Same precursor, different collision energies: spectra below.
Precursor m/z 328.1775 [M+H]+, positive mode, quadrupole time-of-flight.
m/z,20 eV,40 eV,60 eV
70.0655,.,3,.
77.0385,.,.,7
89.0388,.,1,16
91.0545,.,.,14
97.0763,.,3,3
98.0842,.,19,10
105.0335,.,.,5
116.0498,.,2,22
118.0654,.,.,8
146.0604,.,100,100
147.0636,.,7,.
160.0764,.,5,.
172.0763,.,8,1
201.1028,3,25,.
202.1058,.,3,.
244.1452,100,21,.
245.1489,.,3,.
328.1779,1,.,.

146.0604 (C9H8NO+) becomes the base peak at high energy, while 244.1452 (C14H18N3O+) holds that role at low energy.
1. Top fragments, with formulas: 244.1452 C14H18N3O+, 201.1028 C12H13N2O+, 146.0604 C9H8NO+, 116.0498 C8H6N+, 98.0842 C5H10N2+, 91.0545 C7H7+, 89.0388 C7H5+
2. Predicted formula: C17H21N5O2
3. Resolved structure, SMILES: COc1cc(CN2CCN(C)C(c3nc(C)no3)C2)ccc1C#N
